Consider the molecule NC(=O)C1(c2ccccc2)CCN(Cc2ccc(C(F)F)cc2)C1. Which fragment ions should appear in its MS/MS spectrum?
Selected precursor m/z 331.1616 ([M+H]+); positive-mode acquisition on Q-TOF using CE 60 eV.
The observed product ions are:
91.0548 100 C7H7+
101.0392 12
115.0550 4
117.0710 4
121.0457 8
141.0518 91 C8H7F2+
144.0818 6
Ion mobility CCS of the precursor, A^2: 178.8
